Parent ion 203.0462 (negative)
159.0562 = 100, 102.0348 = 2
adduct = [M-H]-
formula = C10H8N2O3
neutral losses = CO2 (carbon dioxide) to 159.0562
smiles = c12ccccc1c(CC(=O)O)n[nH]c2=O
instrument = Orbitrap ID-X
collision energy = 15% (normalized)
